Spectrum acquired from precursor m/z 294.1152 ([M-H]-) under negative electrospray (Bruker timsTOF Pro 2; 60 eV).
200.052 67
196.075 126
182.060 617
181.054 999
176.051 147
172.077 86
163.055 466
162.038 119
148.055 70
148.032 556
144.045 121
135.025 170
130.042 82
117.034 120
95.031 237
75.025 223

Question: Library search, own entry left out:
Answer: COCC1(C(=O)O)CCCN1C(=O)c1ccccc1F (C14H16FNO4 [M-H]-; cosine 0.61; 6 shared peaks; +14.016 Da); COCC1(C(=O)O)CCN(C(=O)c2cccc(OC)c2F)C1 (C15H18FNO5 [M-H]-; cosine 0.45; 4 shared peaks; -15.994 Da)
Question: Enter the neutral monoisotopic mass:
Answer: 295.1220
Question: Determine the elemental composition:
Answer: C15H18FNO4
Question: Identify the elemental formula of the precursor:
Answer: C15H17FNO4-
Question: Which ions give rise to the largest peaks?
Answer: 181.054 C9H8FNO2-; 95.031 C6H4F-; 75.025 C6H3-
Question: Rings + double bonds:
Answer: 7
Question: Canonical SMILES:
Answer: COC(C)(C(=O)N1CCCC1C(=O)O)c1ccccc1F
Question: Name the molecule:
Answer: (2S)-1-[2-(2-fluorophenyl)-2-methoxypropanoyl]pyrrolidine-2-carboxylic acid
